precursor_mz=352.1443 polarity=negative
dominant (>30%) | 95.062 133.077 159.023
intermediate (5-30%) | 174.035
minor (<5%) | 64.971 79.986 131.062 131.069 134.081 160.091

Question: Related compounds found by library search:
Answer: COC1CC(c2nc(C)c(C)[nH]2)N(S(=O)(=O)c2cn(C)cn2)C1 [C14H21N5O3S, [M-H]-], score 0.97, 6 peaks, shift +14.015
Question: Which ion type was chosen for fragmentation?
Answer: [M-H]-
Question: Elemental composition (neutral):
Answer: C15H23N5O3S
Question: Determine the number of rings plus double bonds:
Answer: 7
Question: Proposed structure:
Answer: COC1CC(c2nc(C)c(C)[nH]2)N(S(=O)(=O)c2c(C)cnn2C)C1
Question: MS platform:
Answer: Bruker timsTOF Pro 2
Question: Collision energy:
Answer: 40 eV
Question: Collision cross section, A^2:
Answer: 183.1
